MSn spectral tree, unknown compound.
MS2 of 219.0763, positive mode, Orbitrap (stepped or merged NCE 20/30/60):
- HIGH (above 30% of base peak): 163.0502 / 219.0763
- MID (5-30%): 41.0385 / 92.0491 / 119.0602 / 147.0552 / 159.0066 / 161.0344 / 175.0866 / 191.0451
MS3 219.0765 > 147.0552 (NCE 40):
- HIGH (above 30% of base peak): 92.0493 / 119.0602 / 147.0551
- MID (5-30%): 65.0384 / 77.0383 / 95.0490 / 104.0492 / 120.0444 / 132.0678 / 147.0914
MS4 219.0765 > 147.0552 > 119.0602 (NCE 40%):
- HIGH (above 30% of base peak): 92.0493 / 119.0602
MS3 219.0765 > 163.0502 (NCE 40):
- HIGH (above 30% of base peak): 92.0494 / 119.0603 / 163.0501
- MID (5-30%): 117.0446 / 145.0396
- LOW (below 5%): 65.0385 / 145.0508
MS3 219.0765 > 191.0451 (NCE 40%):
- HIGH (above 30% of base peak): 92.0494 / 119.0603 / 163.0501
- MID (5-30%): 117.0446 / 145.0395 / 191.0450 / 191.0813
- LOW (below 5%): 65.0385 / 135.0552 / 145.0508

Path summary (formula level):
C11H11N2O3+ -(C3H4O2)-> C8H7N2O+ -(CO)-> C7H7N2+
C11H11N2O3+ -(C3H4O)-> C8H7N2O2+
C11H11N2O3+ -(C2H4)-> C9H7N2O3+
ADDUCT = [M+H]+
FORMULA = C11H10N2O3
SMILES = O=C(O)c1ccc2[nH]c(=O)n(C3CC3)c2c1
